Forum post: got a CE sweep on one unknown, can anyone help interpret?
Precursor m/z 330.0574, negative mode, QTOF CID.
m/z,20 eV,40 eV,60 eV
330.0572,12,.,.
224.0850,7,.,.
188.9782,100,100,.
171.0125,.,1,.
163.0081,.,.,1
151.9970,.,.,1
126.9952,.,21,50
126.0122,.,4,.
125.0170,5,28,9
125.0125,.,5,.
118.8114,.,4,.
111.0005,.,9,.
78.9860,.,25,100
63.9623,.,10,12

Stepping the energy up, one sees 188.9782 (C7H6ClO2S-) lose its lead to 78.9860 (CH3O2S-).
{"adduct": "[M-H]-", "formula": "C14H18ClNO4S", "smiles": "CC(NC(=O)CS(=O)(=O)c1ccc(Cl)cc1)C1CCCO1", "name": "2-(4-chlorobenzenesulfonyl)-N-[1-(oxolan-2-yl)ethyl]acetamide"}
